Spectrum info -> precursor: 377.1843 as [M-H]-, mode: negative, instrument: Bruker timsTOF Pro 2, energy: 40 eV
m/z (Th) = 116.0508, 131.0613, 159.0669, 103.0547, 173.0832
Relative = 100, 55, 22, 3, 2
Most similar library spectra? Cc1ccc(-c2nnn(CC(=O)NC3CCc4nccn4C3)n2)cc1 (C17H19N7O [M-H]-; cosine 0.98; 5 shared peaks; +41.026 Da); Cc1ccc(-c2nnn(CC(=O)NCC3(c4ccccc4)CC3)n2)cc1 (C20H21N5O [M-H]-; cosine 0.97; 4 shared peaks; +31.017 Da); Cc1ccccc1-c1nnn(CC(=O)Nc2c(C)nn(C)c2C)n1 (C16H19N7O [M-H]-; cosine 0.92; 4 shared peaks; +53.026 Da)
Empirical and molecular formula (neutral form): C19H22N8O
Assign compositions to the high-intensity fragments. 159.0669 C8H7N4-, 131.0613 C8H7N2-
Please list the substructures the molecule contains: amide, benzene ring, piperidine
Give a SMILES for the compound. Cc1ccc(-c2nnn(CC(=O)NC3CCCN(c4cccnn4)C3)n2)cc1
